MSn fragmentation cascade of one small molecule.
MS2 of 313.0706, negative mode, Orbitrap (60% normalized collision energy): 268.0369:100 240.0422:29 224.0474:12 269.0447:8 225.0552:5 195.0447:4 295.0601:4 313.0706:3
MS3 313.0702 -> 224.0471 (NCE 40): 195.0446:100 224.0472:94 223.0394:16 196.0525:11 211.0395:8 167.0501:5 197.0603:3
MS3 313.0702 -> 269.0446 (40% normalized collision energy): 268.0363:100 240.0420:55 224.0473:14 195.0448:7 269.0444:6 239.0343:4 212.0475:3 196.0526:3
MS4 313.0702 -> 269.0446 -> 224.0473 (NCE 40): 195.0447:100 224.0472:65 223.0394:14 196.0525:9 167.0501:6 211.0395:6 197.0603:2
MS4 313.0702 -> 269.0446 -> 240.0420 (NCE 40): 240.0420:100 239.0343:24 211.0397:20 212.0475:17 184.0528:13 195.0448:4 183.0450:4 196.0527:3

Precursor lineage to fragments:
C17H13O6- -(C3H5O3)-> C14H8O3-
C17H13O6- -(C2H4O)-> C15H9O5- -(CHO2)-> C14H8O3-
C17H13O6- -(C2H4O)-> C15H9O5- -(CHO)-> C14H8O4-
Adduct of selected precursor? [M-H]-. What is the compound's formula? C17H14O6. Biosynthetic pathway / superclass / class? Polyketides / Polycyclic aromatic polyketides. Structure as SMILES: CC(O)Cc1cc(O)c2c(c1)C(=O)c1cc(O)cc(O)c1C2=O. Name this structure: 1,3,8-trihydroxy-6-[(2S)-2-hydroxypropyl]anthracene-9,10-dione.
